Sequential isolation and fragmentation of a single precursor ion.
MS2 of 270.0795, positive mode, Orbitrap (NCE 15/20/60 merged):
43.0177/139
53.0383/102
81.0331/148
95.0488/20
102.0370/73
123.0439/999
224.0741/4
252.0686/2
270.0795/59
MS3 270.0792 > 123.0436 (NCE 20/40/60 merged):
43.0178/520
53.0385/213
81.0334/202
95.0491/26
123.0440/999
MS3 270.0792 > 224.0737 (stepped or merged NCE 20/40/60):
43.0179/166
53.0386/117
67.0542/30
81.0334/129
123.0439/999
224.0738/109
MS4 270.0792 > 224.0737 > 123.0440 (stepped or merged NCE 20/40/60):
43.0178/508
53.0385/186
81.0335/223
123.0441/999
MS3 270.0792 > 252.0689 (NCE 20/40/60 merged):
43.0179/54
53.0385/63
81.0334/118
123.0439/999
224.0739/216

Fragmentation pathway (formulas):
C12H16NO4S+ -(C5H9NO2S)-> C7H7O2+
C12H16NO4S+ -(CH2O2)-> C11H14NO2S+ -(C4H7NS)-> C7H7O2+
C12H16NO4S+ -(H2O)-> C12H14NO3S+
Adduct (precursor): [M+H]+. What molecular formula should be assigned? C12H15NO4S. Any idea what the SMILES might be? Cc1cc(C(=O)NC2(C(=O)O)CCSC2)c(C)o1.
